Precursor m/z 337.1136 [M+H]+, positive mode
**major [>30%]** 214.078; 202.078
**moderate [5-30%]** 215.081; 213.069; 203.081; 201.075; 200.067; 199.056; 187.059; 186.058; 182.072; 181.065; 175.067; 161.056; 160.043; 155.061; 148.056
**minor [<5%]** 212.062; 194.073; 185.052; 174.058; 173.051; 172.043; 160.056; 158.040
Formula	C15H17FN4O2S
Fragments	214.078 C12H9FN3+; 202.078 C11H9FN3+; 185.052 C11H6FN2+; 182.072 C11H8N3+; 175.067 C10H8FN2+
Rdbe	9
Groups	nitrile, sulfonamide, benzene ring, pyridine, aryl fluoride
Name	N-{2-[(3-cyano-6-fluoro-8-methylquinolin-4-yl)amino]ethyl}ethane-1-sulfonamide
Smiles	CCS(=O)(=O)NCCNc1c(C#N)cnc2c(C)cc(F)cc12
Instrument	Bruker timsTOF Pro 2
Collision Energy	60 eV
Ccs	175.9
